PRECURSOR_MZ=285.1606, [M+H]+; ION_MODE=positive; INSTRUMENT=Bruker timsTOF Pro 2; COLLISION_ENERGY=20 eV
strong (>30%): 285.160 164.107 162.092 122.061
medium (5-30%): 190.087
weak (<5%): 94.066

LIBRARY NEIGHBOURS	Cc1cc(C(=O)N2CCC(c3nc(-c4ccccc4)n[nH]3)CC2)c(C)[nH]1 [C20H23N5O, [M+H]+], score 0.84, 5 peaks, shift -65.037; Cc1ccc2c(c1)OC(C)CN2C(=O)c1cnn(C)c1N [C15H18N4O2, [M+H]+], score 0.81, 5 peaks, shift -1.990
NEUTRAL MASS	284.1525
CANDIDATE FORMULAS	C10H20N8S (+0.6 ppm), C8H22FN6O2P (+2.6 ppm), C17H20N2O2 (+3.0 ppm), C16H25ClO2 (-3.5 ppm), C7H18F2N8O2 (+4.4 ppm); 22 CHNOPSFCl formulas within 10 ppm
FORMULA	C17H20N2O2
FRAGMENTS	190.087 C11H12NO2+; 164.107 C10H14NO+; 162.092 C10H12NO+; 122.061 C7H8NO+
SMILES	CCc1[nH]ccc1C(=O)N1CC(C)Oc2cc(C)ccc21
